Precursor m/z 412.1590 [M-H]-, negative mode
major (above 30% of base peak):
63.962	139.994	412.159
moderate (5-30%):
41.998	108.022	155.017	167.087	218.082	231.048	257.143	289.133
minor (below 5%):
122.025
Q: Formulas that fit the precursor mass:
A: C23H27NO4S (+0.5 ppm), C13H25F2N7O4S (+1.4 ppm), C17H30Cl2FN3O3 (+3.5 ppm); 59 CHNOPSFCl formulas within 5 ppm
Q: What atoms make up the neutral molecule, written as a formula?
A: C23H27NO4S
Q: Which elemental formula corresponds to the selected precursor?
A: C23H26NO4S-
Q: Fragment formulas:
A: 257.143 C16H19NO2-; 231.048 C13H11O2S-; 155.017 C7H7O2S-; 139.994 C6H4O2S-; 108.022 C6H4O2-; 63.962 O2S-; 41.998 CNO-
Q: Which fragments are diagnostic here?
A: 41.998 = cyanate
Q: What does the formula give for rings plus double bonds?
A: 11
Q: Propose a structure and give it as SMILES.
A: c1c(C(=O)NCC2(C)CCOC2C2CC2)cccc1S(=O)(=O)Cc1ccccc1
Q: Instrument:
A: Orbitrap ID-X, MSn scans merged into one pseudo-MS2
Q: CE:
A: NCE 20/40/45/60 merged
